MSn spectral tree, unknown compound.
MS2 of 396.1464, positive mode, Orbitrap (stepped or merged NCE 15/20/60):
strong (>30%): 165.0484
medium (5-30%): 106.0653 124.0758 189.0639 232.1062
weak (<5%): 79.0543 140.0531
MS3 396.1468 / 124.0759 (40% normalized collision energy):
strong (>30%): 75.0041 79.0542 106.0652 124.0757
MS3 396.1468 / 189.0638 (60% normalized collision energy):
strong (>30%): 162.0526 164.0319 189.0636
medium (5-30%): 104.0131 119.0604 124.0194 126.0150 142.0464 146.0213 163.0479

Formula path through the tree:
C18H21F3N5S+, minus C10H13N3S gives C8H8F3N2+
{"adduct": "[M+H]+", "formula": "C18H20F3N5S", "class": "Piperazines", "smiles": "Cc1cc(C)nc(NC(=S)N2CCN(c3ccc(C(F)(F)F)cn3)CC2)c1"}
